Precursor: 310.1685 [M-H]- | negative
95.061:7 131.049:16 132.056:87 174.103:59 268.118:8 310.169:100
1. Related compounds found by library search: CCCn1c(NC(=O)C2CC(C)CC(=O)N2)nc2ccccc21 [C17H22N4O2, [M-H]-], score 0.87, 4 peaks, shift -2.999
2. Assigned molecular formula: C17H21N5O
3. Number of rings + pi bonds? 10
4. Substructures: amide, benzene ring, imidazole, pyrazole
5. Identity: 2-(3,5-dimethyl-1H-pyrazol-1-yl)-N-(1-propyl-1H-1,3-benzodiazol-2-yl)acetamide
6. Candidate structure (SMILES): CCCn1c(NC(=O)Cn2nc(C)cc2C)nc2ccccc21
7. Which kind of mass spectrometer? Bruker timsTOF Pro 2
8. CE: 20/40/60 eV combined
9. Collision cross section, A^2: 180.2
